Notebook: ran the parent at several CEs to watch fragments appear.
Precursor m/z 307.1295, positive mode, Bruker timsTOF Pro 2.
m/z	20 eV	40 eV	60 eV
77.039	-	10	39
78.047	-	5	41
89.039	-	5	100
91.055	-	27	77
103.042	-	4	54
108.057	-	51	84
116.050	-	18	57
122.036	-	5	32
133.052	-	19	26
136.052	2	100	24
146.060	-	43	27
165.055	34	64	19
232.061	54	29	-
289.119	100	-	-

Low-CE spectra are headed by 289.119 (C15H17N2O4+); high-CE spectra are headed by 89.039 (C7H5+).
- What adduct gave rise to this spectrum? [M+H]+
- Anyone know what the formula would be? C15H18N2O5
- Give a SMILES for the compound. o1nc(C(=O)NCC(C)O)cc1-c1cc(OC)ccc1OC
